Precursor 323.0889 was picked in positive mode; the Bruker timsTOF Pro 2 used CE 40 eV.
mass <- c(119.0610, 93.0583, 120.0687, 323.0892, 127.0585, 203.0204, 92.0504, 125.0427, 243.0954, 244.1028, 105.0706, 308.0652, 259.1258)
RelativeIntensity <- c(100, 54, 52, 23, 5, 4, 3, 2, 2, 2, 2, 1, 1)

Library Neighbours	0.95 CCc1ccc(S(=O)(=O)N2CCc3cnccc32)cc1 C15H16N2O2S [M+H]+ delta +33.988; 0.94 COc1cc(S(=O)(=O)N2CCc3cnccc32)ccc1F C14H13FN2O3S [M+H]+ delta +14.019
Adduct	[M+H]+
Neutral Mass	322.0810
Candidate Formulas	C15H18N2O2S2 (+2.0 ppm), C9H16Cl2N8O (-2.4 ppm), C12H14ClF3N4O (+2.5 ppm); 83 CHNOPSFCl formulas within 10 ppm
Formula	C15H18N2O2S2
Rdbe	8
Smiles	CC(C)(C)c1ccc(S(=O)(=O)N2CCc3cnccc32)s1
Name	1-[(5-tert-butylthiophen-2-yl)sulfonyl]-1H,2H,3H-pyrrolo[3,2-c]pyridine
